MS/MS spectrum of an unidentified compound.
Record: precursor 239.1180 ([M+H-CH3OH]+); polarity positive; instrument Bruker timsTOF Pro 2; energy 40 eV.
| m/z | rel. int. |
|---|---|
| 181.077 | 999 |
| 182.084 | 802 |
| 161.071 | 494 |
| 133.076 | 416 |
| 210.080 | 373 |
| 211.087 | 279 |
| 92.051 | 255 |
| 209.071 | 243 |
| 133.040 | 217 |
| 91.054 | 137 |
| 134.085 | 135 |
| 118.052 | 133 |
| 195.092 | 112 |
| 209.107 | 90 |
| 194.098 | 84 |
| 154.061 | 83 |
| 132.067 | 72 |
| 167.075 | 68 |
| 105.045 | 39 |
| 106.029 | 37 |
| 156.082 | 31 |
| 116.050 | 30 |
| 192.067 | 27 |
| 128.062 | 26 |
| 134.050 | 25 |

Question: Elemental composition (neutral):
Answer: C16H18N2O2
Question: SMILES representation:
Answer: C(OC)(C(=O)N(CC)c1cccnc1)c1ccccc1
